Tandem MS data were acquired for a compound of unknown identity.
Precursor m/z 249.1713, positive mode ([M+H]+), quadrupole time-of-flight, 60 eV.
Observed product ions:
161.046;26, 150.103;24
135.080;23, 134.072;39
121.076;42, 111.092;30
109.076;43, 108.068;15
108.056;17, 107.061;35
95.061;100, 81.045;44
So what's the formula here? C13H20N4O. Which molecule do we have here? 5-butyl-3-{[2-(propan-2-yl)-1H-imidazol-1-yl]methyl}-1,2,4-oxadiazole. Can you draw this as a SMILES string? n1ccn(Cc2noc(CCCC)n2)c1C(C)C.
